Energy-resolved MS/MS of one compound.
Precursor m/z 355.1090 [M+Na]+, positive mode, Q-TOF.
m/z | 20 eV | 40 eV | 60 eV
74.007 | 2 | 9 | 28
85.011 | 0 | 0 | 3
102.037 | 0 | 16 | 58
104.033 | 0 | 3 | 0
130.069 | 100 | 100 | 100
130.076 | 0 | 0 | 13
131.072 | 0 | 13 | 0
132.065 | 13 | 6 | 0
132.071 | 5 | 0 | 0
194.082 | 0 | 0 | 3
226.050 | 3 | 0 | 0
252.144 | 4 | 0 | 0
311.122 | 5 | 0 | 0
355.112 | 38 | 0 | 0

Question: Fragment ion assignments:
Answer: 130.069 C6H12NS+, 102.037 C4H8NS+, 74.007 C2H4NS+
Question: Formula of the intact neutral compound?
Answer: C17H20N2O3S
Question: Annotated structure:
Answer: Cc1nc(C(=O)OCCN2CCSCC2)c(-c2ccccc2)o1
